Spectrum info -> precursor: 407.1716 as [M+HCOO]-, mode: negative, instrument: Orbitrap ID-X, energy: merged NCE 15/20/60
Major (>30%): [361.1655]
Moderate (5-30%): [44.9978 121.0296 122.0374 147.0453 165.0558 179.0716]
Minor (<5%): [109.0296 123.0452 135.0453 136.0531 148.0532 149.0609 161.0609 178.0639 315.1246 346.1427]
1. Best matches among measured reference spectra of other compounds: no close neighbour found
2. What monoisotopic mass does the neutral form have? 362.1729
3. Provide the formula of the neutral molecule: C20H26O6
4. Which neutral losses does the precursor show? CH2O2 (formic acid from the adduct) to 361.1655
5. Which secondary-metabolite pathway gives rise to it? Shikimates and Phenylpropanoids / Lignans
6. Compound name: Secoisolariciresinol
7. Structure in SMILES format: COc1cc(CC(CO)C(CO)Cc2ccc(O)c(OC)c2)ccc1O
8. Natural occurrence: Vitis vinifera, Taxus wallichiana, Solanum lycopersicum and 61 more
